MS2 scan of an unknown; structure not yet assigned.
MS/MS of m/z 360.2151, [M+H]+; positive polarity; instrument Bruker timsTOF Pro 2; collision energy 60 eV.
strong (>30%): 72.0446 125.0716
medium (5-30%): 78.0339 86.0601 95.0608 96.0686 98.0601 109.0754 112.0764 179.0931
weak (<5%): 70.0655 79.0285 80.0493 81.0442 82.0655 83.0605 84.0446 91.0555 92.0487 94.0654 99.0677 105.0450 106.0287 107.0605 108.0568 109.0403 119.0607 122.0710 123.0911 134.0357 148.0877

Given [M+H]+, one obtains M = 360.2151 - 1.0073 = 359.2078 Da.
Formula: C17H25N7O2, +2.4 ppm, RDBE 9 (one of 35 candidates at 10 ppm).
Fragment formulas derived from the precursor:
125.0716 C6H9N2O+, loss of C11H17N5O
112.0764 C6H10NO+, loss of C11H16N6O
96.0686 C5H8N2+, loss of C12H18N5O2
95.0608 C5H7N2+, loss of C12H19N5O2
72.0446 C3H6NO+, loss of C14H20N6O
Cleaved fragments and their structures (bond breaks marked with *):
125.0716 *NCC1OCCN(C)C1*
112.0764 *CC1OCCN(C)C1*
96.0686 *C(*)c1ccnn1C
95.0608 *C(*)c1ccnn1C
So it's CN(C)C(=O)c1ccc(NCC2OCCN(C)C2c2ccnn2C)nn1, which fits C17H25N7O2.
